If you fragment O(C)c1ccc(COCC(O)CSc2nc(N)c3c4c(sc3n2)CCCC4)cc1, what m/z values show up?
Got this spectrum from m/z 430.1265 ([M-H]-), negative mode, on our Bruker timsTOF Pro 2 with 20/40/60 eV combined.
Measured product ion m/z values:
+++ (> 30 %):
220.056; 430.127 [C21H24N3O3S2-]
++ (5–30 %):
150.039; 176.041 [C9H8N2S-]; 177.049; 202.044 [C10H8N3S-]; 235.025; 236.033 [C10H10N3S2-]; 250.049 [C11H12N3S2-]; 412.118 [C21H22N3O2S2-]
+ (≤ 5 %):
174.012 [C8H4N3S-]; 204.061 [C10H10N3S-]; 222.017 [C9H8N3S2-]; 246.016 [C11H8N3S2-]; 274.047 [C13H12N3S2-]; 276.065 [C13H14N3S2-]
CCS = 200.9
